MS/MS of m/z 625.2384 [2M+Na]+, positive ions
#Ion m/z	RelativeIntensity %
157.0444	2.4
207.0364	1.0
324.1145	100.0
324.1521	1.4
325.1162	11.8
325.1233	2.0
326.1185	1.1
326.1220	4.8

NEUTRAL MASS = 301.1249
FORMULA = C16H19N3OS
FRAGMENTS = 324.1145 C16H19N3NaOS+
INSTRUMENT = Bruker timsTOF Pro 2
COLLISION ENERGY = 60 eV
CCS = 232.6
